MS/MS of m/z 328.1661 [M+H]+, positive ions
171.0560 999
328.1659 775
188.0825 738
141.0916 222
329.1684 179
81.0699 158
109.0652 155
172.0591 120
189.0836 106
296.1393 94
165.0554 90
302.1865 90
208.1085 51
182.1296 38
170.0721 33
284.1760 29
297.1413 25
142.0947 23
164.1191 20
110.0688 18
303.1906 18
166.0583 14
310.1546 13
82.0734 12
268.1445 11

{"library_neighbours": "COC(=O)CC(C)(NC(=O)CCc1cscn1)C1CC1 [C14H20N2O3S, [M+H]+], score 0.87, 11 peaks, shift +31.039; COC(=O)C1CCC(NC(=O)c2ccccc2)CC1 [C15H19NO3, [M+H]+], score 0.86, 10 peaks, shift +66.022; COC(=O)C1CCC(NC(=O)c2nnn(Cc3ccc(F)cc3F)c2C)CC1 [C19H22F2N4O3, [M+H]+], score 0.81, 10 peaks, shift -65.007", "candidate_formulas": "C18H21N3O3 (+1.6 ppm), C14H25F3NO2P (+4.0 ppm), C11H18FN9O2 (+6.3 ppm); 36 CHNOPSFCl formulas within 10 ppm", "formula": "C18H21N3O3", "groups": "ester; amide; methoxy; benzene ring; imidazole", "smiles": "COC(=O)C1CCC(NC(=O)c2cn(-c3ccccc3)cn2)CC1", "name": "methyl 4-(1-phenyl-1H-imidazole-4-amido)cyclohexane-1-carboxylate", "instrument": "Bruker timsTOF Pro 2", "collision_energy": "20 eV", "ccs": "191.4"}
